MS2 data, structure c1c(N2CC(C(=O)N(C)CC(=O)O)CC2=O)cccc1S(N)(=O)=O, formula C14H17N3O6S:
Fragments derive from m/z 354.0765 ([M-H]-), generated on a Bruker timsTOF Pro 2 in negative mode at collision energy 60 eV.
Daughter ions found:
over 30%: 79.981 [H2NO2S-], 111.033 [C5H5NO2-], 133.041 [C7H5N2O-], 157.053, 183.024 [C7H7N2O2S-], 197.003 [C7H5N2O3S-]
5 to 30%: 77.966 [NO2S-], 78.973 [HNO2S-], 107.062 [C6H7N2-], 119.061, 131.063, 143.062, 171.023 [C6H7N2O2S-], 173.073, 195.024 [C8H7N2O2S-], 237.033 [C10H9N2O3S-]
CCS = 174.0
